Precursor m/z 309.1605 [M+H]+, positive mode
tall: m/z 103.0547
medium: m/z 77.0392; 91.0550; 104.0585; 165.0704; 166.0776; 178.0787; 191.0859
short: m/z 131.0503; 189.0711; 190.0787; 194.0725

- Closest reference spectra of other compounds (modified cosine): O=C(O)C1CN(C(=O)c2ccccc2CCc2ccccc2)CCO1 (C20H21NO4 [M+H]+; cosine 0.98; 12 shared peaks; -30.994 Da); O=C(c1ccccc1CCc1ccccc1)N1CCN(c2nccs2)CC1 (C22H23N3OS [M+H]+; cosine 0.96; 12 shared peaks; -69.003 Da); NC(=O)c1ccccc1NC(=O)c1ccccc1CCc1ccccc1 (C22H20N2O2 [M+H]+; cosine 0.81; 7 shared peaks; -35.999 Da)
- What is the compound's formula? C19H20N2O2
- 2D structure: c1ccccc1CCc1ccccc1C(=O)N1CCNC(=O)C1
- Instrument: Bruker timsTOF Pro 2
- Which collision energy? 60 eV
- CCS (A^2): 169.5
